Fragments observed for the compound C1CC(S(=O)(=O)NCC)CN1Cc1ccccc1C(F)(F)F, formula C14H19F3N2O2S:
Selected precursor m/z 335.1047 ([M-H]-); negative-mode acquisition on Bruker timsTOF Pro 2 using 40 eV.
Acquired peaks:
63.962:88[O2S-] 64.970:96[HO2S-] 108.013:999[C2H6NO2S-] 166.003:29
